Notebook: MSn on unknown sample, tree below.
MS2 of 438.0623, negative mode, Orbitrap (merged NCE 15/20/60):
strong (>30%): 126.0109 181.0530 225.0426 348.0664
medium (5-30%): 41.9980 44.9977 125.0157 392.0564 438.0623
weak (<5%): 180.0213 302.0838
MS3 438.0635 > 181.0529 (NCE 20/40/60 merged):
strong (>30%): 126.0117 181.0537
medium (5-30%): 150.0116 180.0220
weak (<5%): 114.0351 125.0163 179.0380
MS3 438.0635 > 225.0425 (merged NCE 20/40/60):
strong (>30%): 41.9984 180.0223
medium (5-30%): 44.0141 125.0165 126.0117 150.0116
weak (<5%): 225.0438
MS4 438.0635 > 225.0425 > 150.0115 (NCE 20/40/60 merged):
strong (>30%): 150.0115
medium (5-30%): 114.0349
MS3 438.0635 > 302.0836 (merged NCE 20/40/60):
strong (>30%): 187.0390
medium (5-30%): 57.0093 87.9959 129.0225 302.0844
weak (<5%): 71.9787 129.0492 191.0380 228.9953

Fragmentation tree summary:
C19H18Cl2N3O5- -(C10H8ClNO5)-> C9H10ClN2-
C19H18Cl2N3O5- -(C9H8ClNO3)-> C10H10ClN2O2- -(C2H5NO2)-> C8H5ClN-
Q: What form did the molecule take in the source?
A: [M+HCOO]-
Q: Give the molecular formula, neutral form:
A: C18H17Cl2N3O3
Q: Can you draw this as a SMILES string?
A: O=C(NCc1ccc(Cl)cc1)NCC1CN(c2ccc(Cl)cc2)C(=O)O1
